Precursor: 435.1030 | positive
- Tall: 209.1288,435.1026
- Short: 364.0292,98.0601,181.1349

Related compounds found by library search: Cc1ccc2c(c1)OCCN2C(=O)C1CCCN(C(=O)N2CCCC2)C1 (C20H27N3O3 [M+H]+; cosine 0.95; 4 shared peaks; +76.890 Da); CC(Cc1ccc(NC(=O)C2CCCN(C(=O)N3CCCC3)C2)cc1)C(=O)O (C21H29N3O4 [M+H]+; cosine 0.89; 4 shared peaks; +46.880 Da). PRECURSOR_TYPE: [M+H]+. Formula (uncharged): C19H23BrN4O3. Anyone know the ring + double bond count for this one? 10. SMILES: O=C1CN(C(=O)C2CCCN(C(=O)N3CCCC3)C2)c2ccc(Br)cc2N1. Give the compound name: 7-bromo-4-[1-(pyrrolidine-1-carbonyl)piperidine-3-carbonyl]-1,2,3,4-tetrahydroquinoxalin-2-one. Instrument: Bruker timsTOF Pro 2. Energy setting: 20 eV. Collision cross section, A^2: 197.0.
